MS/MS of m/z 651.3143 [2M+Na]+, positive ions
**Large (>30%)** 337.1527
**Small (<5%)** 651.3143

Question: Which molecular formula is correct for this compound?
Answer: C18H22N2O3
Question: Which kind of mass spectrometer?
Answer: Bruker timsTOF Pro 2
Question: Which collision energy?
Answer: stepped 20/40/60 eV
Question: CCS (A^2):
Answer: 255.5
